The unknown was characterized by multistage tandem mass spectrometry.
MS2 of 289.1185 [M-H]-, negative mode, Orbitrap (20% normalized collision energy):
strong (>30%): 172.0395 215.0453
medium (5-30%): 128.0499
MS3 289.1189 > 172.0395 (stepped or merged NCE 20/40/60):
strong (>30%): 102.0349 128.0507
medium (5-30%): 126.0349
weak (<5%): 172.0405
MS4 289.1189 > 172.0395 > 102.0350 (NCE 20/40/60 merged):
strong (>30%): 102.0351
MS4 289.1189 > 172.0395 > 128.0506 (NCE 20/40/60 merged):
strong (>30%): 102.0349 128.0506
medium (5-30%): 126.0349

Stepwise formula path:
C15H17N2O4- -(C5H11NO2)-> C10H6NO2- -(C3H2O2)-> C7H4N-
C15H17N2O4- -(C5H11NO2)-> C10H6NO2- -(CO2)-> C9H6N-
Deduce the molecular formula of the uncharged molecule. C15H18N2O4. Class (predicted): Organic acids and derivatives > Carboxylic acids and derivatives. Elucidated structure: OC(=O)C(Cc1ccc(C#N)cc1)NC(=O)OC(C)(C)C.
